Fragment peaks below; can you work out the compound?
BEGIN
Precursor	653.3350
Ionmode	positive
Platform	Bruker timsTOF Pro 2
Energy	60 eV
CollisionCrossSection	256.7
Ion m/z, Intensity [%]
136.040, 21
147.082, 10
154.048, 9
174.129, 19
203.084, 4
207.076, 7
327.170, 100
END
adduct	[2M+H]+
neutral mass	326.1630
fragments	327.170 C19H23N2O3+; 174.129 C12H16N+; 136.040 C7H6NO2+
formula	C19H22N2O3
rdbe	10
smiles	CCc1ccc(C2CN(C(=O)c3ccn(C)c(=O)c3)CCO2)cc1
name	4-[2-(4-ethylphenyl)morpholine-4-carbonyl]-1-methyl-1,2-dihydropyridin-2-one
